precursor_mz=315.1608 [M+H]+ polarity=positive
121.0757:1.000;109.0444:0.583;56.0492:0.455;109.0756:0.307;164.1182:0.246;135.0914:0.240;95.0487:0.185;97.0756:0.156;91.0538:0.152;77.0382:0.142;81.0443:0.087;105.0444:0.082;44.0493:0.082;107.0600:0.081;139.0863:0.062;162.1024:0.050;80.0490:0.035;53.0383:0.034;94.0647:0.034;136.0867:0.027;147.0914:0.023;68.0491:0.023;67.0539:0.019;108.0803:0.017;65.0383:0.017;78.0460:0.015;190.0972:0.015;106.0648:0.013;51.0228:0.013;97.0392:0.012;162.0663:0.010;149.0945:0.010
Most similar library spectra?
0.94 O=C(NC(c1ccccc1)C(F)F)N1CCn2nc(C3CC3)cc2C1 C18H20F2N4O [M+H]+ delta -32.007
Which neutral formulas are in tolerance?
C16H23FO5 (+1.8 ppm), C10H27N4O3PS (-2.0 ppm), C17H19FN4O (-2.4 ppm); 18 CHNOPSFCl formulas within 5 ppm
Write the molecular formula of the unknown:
C17H19FN4O
Main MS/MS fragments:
164.1182 C9H14N3+, 135.0914 C8H11N2+, 121.0757 C7H9N2+, 109.0756 C6H9N2+, 109.0444 C7H6F+, 97.0756 C5H9N2+, 91.0538 C7H7+, 56.0492 C3H6N+
RDBE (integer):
10
Enter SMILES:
O=C(NCc1ccc(F)cc1)N1CCn2nc(C3CC3)cc2C1
Instrument:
Orbitrap ID-X
Energy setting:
NCE 60%
